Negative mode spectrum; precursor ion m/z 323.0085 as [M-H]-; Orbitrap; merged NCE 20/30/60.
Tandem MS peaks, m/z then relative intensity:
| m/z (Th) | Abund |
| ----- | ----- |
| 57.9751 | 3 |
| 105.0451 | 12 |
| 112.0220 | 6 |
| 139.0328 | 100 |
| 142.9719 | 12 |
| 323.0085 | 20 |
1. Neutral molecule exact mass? 324.0158
2. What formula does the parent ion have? C14H12ClN2OS2-
3. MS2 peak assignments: 142.9719 C6H4ClS-; 139.0328 C6H7N2S-; 112.0220 C5H6NS-; 57.9751 CNS-
4. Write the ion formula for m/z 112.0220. C5H6NS-
5. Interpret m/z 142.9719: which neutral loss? C8H8N2OS
6. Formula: C14H13ClN2OS2
7. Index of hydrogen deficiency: 9
8. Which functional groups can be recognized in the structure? amide; thioether; benzene ring; thiazole; aryl chloride
9. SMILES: O=C(CSc1ccc(Cl)cc1)Nc1nc2c(s1)CCC2
